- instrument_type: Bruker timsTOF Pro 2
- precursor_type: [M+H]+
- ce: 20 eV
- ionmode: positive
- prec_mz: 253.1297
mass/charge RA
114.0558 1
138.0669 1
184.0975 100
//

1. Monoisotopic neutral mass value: 252.1222
2. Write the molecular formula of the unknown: C11H16N4O3
3. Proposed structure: O=C(O)C1CCCN1C(=O)CCCn1cncn1
